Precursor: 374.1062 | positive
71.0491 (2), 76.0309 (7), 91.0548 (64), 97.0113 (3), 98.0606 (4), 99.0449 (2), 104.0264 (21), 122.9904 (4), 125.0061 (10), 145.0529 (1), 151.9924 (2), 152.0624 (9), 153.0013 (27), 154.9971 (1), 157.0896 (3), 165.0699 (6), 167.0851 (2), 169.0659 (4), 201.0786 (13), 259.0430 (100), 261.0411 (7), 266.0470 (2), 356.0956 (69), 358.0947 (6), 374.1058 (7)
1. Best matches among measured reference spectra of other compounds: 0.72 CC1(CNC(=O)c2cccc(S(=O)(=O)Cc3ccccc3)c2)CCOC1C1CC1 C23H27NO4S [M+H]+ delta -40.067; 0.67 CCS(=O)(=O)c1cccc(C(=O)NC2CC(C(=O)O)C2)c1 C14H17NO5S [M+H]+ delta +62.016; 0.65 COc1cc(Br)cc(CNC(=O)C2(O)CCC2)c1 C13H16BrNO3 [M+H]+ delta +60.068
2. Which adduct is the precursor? [M+H]+
3. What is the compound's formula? C19H19NO5S
4. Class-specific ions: 91.0548 = benzyl/tropylium
5. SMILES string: O=C(NC1CC(C(=O)O)C1)c1cccc(S(=O)(=O)Cc2ccccc2)c1
6. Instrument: Bruker timsTOF Pro 2
7. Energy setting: stepped 20/40/60 eV
8. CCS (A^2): 186.0
